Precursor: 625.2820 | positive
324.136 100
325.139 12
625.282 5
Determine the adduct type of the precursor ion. [2M+Na]+. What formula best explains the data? C13H23N3O3S. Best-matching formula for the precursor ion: C26H46N6NaO6S2+. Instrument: Bruker timsTOF Pro 2. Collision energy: 20 eV. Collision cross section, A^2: 233.3.
